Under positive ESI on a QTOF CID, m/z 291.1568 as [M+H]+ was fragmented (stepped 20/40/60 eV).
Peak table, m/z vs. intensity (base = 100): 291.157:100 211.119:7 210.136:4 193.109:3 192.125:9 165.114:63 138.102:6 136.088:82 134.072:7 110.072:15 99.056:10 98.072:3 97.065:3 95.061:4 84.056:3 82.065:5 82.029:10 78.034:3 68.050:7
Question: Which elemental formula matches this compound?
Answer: C13H18N6O2
Question: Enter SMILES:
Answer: Cc1cc(NC(=O)CNC2CCc3nc(C)nn3C2)on1
